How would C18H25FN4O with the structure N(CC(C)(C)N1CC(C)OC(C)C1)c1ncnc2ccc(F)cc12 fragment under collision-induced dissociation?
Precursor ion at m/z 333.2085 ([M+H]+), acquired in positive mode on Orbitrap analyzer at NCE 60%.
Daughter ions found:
Moderate (5–30 %): 72.0806,98.0963,114.0911,147.0351,156.1382,163.0665,164.0617,170.1539,176.0618,177.0822
Major (> 30 %): 55.0542,218.1087
